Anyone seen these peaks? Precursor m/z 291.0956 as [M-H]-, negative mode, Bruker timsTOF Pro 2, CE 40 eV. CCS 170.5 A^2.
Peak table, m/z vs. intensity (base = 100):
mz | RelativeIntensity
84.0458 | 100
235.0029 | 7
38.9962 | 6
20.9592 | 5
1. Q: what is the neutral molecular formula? C12H15F3N2O3
2. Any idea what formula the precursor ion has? C12H14F3N2O3-
3. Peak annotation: 84.0458 C4H6NO-
4. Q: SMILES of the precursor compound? CCC(NC(=O)c1cc(C2CC2)no1)C(O)C(F)(F)F
